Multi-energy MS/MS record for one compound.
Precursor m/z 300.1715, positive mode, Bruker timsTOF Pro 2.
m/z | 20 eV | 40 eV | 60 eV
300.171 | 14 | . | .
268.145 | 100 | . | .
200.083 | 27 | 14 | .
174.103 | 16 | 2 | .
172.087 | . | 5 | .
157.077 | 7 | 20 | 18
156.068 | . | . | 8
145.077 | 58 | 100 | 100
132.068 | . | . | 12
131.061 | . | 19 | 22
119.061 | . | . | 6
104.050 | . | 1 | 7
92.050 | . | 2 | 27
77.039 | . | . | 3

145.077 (C9H9N2+) becomes the base peak at high energy, while 268.145 (C16H18N3O+) holds that role at low energy.
Give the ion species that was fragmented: [M+H]+
What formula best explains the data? C17H21N3O2
What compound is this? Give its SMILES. c1ccc2nc(C3CN(C(=O)CC4(OC)CCC4)C3)[nH]c2c1
